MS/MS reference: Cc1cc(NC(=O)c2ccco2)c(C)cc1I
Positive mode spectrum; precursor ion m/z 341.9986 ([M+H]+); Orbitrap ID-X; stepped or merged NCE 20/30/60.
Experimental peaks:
moz <- c(95.0124, 120.0805, 168.0807, 172.0759, 186.0912, 187.0991, 215.0941, 341.9983)
relInt <- c(0.309, 1.000, 0.091, 0.027, 0.353, 0.073, 0.644, 0.263)
